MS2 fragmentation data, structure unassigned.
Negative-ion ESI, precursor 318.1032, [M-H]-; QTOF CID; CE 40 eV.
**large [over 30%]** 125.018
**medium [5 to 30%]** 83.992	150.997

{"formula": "C14H17N5O2S", "smiles": "n1c(NC(=O)NC2CCc3[nH]ncc3C2)sc2c1CCOC2"}
